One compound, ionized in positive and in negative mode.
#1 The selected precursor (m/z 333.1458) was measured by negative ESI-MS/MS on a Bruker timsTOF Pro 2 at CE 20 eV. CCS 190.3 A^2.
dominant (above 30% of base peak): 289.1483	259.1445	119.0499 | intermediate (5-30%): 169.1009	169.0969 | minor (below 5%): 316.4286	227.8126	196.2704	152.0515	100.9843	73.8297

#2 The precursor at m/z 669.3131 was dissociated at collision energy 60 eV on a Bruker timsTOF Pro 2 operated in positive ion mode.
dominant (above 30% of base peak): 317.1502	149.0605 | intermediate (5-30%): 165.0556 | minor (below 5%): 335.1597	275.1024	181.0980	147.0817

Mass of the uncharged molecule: 334.1531 from 333.1458 as [M-H]-, 334.1529 from 669.3131 as [2M+H]+.
Question: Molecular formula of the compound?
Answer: C17H22N2O5
Question: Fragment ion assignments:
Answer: from the [2M+H]+ precursor, 317.1502 C17H21N2O4+, 165.0556 C9H9O3+, 149.0605 C9H9O2+
Question: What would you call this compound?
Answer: 2-methoxy-5-({[5-oxo-1-(propan-2-yl)pyrrolidin-3-yl]formamido}methyl)benzoic acid
Question: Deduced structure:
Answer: C1(=O)CC(C(=O)NCc2ccc(OC)c(C(=O)O)c2)CN1C(C)C
